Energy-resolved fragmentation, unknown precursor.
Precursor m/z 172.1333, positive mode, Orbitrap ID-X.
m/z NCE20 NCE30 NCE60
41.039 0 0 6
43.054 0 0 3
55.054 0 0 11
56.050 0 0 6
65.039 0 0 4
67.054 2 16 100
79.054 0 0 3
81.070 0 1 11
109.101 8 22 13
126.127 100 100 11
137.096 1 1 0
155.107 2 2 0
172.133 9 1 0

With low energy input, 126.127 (C8H16N+) is the prominent product ion; with high energy input, 67.054 (C5H7+) is.
{"adduct": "[M+H]+", "fragments": "126.127 C8H16N+, 109.101 C8H13+, 81.070 C6H9+, 67.054 C5H7+, 55.054 C4H7+", "formula": "C9H17NO2", "smiles": "CCC1CCC(N)(C(=O)O)CC1", "name": "1-Amino-4-ethylcyclohexanecarboxylic acid"}
